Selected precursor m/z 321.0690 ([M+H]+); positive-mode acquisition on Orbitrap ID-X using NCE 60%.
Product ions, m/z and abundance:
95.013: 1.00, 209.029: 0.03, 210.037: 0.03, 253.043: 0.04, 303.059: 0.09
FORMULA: C18H12N2O2S
SMILES: O=C(Nc1ccccc1-c1nc2ccccc2s1)c1ccco1
